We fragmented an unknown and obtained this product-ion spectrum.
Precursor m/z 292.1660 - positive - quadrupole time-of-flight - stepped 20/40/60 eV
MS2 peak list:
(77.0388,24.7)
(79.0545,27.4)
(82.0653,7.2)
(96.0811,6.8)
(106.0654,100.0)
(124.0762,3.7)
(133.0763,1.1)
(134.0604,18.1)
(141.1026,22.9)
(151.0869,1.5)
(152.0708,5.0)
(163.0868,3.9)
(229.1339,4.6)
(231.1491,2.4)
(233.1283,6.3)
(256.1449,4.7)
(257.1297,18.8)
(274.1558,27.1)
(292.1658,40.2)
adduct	[M+H]+
neutral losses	H2O (water) to 274.1558
formula	C15H21N3O3
smiles	C1CCC(O)(CC(N)=O)CN1C(=O)c1ccc(C)c(C)n1
